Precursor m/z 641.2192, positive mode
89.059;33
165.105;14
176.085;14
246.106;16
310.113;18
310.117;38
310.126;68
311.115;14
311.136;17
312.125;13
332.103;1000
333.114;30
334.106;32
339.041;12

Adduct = [2M+Na]+
Formula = C14H19N3O3S
Rdbe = 7
Groups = sulfonamide; benzene ring; piperidine
Smiles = CS(=O)(=O)NCC1CCCN(c2nc3ccccc3o2)C1
Instrument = Bruker timsTOF Pro 2
Collision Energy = 20/40/60 eV combined
Ccs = 234.1
